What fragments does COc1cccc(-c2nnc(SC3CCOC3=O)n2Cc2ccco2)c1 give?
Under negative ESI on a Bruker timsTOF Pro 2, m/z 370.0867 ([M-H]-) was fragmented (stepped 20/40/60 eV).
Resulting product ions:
[102.038,2],[118.030,9],[191.015,12],[205.028,2],[205.033,4],[206.040,100] C9H8N3OS-,[290.061,62] C13H12N3O3S-,[370.087,39] C18H16N3O4S-
